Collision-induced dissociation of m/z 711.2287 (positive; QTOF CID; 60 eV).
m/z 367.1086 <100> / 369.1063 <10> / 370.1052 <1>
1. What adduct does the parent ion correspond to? [2M+Na]+
2. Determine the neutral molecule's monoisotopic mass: 344.1195
3. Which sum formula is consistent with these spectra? C18H20N2O3S
4. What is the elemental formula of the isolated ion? C36H40N4NaO6S2+
5. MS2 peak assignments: 367.1086 C18H20N2NaO3S+
